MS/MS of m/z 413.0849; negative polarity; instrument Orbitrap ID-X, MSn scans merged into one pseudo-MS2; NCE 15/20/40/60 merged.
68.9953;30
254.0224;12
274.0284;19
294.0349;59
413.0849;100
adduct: [M+Cl]-
formula: C17H16F6N2O
fragments: 68.9953 CF3-
rdbe: 8
class: 4-quinolinemethanols
smiles: OC(c1cc(C(F)(F)F)nc2c(C(F)(F)F)cccc12)C1CCCCN1
name: mefloquine
